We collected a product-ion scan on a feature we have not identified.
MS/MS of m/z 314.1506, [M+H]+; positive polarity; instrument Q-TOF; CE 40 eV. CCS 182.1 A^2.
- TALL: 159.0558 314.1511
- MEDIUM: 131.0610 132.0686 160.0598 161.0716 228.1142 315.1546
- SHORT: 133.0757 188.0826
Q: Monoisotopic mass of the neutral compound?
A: 313.1426
Q: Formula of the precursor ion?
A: C17H20N3O3+
Q: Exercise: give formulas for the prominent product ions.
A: 228.1142 C13H14N3O+, 188.0826 C10H10N3O+, 161.0716 C9H9N2O+, 159.0558 C9H7N2O+, 132.0686 C8H8N2+, 131.0610 C8H7N2+
Q: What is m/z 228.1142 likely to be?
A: C13H14N3O+
Q: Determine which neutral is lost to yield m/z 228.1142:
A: C4H6O2
Q: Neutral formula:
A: C17H19N3O3
Q: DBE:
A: 10
Q: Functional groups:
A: carboxylic acid; amide; benzene ring; pyrrolidine; imidazole
Q: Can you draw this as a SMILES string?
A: Cn1cnc2cc(C(=O)N3CC(C(=O)O)C(C4CC4)C3)ccc21
